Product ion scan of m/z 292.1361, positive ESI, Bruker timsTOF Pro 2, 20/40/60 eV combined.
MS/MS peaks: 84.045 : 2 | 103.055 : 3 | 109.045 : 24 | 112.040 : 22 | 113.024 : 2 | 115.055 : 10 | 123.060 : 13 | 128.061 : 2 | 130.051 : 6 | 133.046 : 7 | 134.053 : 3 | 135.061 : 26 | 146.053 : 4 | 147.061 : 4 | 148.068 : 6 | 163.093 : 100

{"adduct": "[M+H]+", "formula": "C16H18FNO3", "smiles": "CC1CCc2c(F)cccc2C1NC(=O)C1CC1C(=O)O"}
